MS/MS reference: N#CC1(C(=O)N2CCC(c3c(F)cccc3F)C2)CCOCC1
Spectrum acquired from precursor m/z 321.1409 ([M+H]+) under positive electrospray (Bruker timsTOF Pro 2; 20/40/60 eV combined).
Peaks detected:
{"mz": [80.050, 82.066, 110.061, 127.036, 138.055, 139.036, 147.061, 167.067, 182.078, 210.073, 303.130, 321.142],
 "intensity": [7, 2, 5, 87, 3, 4, 3, 39, 5, 4, 15, 100],
 "annotation": ["", "C5H8N+", "C6H8NO+", "C7H5F2+", "C7H8NO2+", "C8H5F2+", "", "C10H9F2+", "C10H10F2N+", "C11H10F2NO+", "C17H17F2N2O+", "C17H19F2N2O2+"]}
CCS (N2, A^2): 170.2
